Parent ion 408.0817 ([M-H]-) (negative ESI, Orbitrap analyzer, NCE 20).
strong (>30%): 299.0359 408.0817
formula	C21H16FN3O3S
smiles	Cn1cc(OCc2ccc(F)cc2)c(=O)cc1C(=O)Nc1nc2ccccc2s1
